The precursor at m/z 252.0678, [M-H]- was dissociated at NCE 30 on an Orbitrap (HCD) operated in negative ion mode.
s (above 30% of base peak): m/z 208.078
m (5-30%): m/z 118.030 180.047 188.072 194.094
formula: C12H12FNO4
fragments: 208.078 C11H11FNO2-; 188.072 C11H10NO2-; 180.047 C9H7FNO2-; 118.030 C7H4NO-
rdbe: 7
name: 4-fluoro-3-[(2S)-oxolane-2-amido]benzoic acid
smiles: O=C(O)c1ccc(F)c(NC(=O)C2CCCO2)c1
